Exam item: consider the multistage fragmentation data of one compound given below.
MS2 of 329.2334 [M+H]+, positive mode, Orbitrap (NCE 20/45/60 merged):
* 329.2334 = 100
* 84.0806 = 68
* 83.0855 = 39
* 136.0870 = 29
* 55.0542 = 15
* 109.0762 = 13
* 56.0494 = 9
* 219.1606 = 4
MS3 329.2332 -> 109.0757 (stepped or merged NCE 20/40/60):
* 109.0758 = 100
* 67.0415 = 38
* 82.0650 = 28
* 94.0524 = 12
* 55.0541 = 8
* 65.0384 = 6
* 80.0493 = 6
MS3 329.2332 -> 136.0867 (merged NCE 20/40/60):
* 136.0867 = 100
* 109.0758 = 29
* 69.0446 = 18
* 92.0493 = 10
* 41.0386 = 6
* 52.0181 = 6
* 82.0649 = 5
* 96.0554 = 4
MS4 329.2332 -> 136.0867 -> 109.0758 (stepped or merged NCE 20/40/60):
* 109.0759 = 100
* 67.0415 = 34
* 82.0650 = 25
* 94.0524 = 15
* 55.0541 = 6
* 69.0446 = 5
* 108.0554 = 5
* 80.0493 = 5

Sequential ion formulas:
C19H29N4O+ -(C12H19NO)-> C7H10N3+ -(CHN)-> C6H9N2+
Best-fit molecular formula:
C19H28N4O
Which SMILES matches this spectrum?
O=C(C1CCCCC1)N1CCC(N(c2ccncn2)C2CC2)CC1
